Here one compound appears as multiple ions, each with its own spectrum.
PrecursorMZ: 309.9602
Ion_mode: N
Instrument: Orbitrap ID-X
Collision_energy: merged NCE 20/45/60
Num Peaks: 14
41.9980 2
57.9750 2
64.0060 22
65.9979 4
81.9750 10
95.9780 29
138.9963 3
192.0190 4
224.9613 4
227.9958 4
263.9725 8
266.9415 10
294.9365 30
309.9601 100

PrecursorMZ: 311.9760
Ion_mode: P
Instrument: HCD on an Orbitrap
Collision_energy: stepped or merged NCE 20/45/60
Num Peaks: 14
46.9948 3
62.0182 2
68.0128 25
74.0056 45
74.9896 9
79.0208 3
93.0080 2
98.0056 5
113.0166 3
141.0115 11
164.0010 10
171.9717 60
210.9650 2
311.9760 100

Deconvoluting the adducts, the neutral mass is 310.9675 from 309.9602 as [M-H]-, 310.9687 from 311.9760 as [M+H]+.
FORMULA: C12H7Cl2N3OS
FRAGMENTS: from the [M+H]+ precursor, 141.0115 C5H5N2OS+
SMILES: CSc1nc(-c2ccc(Cl)cc2Cl)[nH]c(=O)c1C#N
NAME: 2-(2,4-dichlorophenyl)-4-hydroxy-6-(methylsulfanyl)-5-pyrimidinecarbonitrile
